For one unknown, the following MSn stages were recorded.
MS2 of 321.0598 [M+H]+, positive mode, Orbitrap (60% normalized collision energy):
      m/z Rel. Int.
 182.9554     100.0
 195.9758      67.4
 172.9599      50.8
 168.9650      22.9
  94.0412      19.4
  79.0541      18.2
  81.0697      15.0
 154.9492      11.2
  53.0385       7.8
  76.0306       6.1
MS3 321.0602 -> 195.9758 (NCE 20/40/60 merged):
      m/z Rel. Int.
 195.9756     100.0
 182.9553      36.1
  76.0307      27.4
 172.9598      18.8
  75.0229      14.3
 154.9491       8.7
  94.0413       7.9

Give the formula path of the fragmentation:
C15H18BrN2O+ -(C7H11NO)-> C8H7BrN+
Question: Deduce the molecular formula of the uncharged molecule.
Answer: C15H17BrN2O
Question: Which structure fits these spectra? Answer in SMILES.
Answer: CC(=NNC(=O)C1CC12CCC2)c1ccc(Br)cc1
